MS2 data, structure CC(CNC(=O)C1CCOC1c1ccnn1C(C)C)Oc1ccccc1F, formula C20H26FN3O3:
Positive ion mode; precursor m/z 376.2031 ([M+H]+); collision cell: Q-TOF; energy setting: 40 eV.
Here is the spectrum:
STRONG, >30%: m/z 121.0766 [C7H9N2+], 139.0871 [C7H11N2O+]
MEDIUM, 5-30%: m/z 94.0655 [C6H8N+], 109.0764 [C6H9N2+], 119.0609 [C7H7N2+], 147.0559, 165.0665
WEAK, <5%: m/z 69.0335 [C4H5O+], 81.0446 [C4H5N2+], 84.0444 [C4H6NO+], 95.0625, 136.0874 [C7H10N3+], 153.0716 [C9H10FO+], 170.0978 [C9H13FNO+], 248.1202
CCS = 189.2
